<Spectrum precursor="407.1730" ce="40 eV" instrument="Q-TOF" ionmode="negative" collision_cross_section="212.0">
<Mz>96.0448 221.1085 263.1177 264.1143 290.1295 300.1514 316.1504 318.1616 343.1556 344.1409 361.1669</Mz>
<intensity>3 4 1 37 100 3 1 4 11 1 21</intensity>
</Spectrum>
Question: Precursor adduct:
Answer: [M+HCOO]-
Question: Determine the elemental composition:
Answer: C21H22N4O2
Question: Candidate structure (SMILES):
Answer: C1C(NC(=O)c2ccc3c(c2)ncn3-c2cc(C)ccc2C)CC1C(N)=O
